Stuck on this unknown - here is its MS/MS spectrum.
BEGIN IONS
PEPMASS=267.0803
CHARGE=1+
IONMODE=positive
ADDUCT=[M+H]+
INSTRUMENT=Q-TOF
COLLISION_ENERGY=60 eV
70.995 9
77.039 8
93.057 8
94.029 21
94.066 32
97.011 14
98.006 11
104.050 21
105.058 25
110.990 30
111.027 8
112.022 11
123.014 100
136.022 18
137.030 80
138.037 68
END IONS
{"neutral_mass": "266.0725", "precursor_ion": "C12H15N2O3S+", "fragments": "138.037 C7H8NS+; 137.030 C7H7NS+; 123.014 C6H5NS+", "formula": "C12H14N2O3S", "rdbe": "7", "groups": "amide, alcohol, furan, thiazole", "smiles": "Cc1sc(-c2ccco2)nc1C(=O)NCCCO"}
